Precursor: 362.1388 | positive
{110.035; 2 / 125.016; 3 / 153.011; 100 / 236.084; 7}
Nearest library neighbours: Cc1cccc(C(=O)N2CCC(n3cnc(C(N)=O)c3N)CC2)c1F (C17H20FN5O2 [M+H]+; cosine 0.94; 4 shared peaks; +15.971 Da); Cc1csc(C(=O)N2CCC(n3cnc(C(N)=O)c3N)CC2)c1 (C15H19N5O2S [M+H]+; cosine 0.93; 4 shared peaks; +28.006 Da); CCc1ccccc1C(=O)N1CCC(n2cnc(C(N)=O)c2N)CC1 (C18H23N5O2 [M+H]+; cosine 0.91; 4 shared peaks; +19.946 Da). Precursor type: [M+H]+. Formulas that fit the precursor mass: C17H20ClN5O2 (+2.7 ppm), C11H27N3O6S2 (-7.2 ppm), C14H20FN3O7 (+8.3 ppm), C11H25Cl2N5O4 (+8.8 ppm), C13H22F3NO7 (-9.2 ppm); 85 CHNOPSFCl formulas within 10 ppm. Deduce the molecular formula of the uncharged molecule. C17H20ClN5O2. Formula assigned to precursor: C17H21ClN5O2+. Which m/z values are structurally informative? 125.016 = chlorobenzyl. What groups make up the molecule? amide, benzene ring, piperidine, imidazole, aryl chloride. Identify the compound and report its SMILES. Cc1ccc(C(=O)N2CCC(n3cnc(C(N)=O)c3N)CC2)c(Cl)c1. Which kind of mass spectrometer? Bruker timsTOF Pro 2. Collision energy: 40 eV. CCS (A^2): 189.2.
